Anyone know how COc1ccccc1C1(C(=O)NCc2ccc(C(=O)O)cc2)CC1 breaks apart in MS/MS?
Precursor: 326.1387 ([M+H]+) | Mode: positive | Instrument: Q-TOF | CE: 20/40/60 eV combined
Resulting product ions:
# Product m/z	Abundance	Annotation
77.039	0.07	C6H5+
79.055	0.02	C6H7+
91.055	0.70	C7H7+
104.062	0.02	C8H8+
107.050	0.34	C7H7O+
115.055	0.08	C9H7+
117.070	0.06	C9H9+
119.086	0.13	C9H11+
121.065	0.08	C8H9O+
129.070	0.03	C10H9+
131.049	0.07	C9H7O+
132.057	0.11	C9H8O+
135.045	0.19	C8H7O2+
147.081	1.00	C10H11O+
149.096	0.03	C10H13O+
175.076	0.23	C11H11O2+
326.139	0.09	C19H20NO4+
CCS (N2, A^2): 182.8
